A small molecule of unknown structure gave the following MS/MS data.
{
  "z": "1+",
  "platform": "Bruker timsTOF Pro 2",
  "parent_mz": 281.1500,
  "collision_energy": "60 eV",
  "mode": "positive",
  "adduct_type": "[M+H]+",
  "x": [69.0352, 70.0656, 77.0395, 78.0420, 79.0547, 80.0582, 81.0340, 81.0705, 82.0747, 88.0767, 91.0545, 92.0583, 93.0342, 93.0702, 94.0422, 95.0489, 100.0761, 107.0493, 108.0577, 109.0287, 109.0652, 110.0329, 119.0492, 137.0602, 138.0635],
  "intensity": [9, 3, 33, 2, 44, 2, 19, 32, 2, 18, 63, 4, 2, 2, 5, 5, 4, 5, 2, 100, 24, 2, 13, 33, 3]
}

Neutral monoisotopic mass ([M+H]+): 281.1500 - 1.0073 = 280.1427 Da
Mass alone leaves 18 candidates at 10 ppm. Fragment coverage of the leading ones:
C14H20N2O4 +1.5 ppm, 85%
C8H21N6O3P +5.2 ppm, 41%
C12H17FN6O -7.4 ppm, 59%
Fragment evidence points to C14H20N2O4; deviation +1.5 ppm, 6 rings plus double bonds.
Interpretation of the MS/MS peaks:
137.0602 C8H9O2+, loss of C6H12N2O2
109.0287 C6H5O2+, loss of C8H16N2O2
91.0545 C7H7+, loss of C7H14N2O4
79.0547 C6H7+, loss of C8H14N2O4
77.0395 C6H5+, loss of C8H16N2O4
The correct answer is N-[2-(morpholin-4-yl)-2-oxoethyl]-3-(propan-2-yl)furan-2-carboxamide, C14H20N2O4, SMILES CC(C)c1ccoc1C(=O)NCC(=O)N1CCOCC1.
